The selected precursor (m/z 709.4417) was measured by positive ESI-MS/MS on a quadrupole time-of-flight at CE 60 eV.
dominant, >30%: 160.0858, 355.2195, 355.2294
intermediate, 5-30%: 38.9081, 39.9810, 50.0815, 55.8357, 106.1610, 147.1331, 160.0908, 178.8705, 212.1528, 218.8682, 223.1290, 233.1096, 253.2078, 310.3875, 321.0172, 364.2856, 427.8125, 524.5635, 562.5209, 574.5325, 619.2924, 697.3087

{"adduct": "[2M+H]+", "formula": "C19H26N6O", "fragments": "160.0858 C9H10N3+", "groups": "tertiary amine; benzene ring; morpholine; imidazole; pyrazole", "smiles": "CCN1CCOC(CNc2nc3ccccc3n2C)C1c1ccnn1C"}
